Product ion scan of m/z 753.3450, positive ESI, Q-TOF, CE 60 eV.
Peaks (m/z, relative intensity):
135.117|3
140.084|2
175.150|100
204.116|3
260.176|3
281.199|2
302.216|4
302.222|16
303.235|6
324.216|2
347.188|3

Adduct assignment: [2M+Na]+. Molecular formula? C18H27N3O3S. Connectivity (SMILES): CCCn1c(O)nnc1S(=O)(=O)Cc1c(C)cc(C(C)(C)C)cc1C.
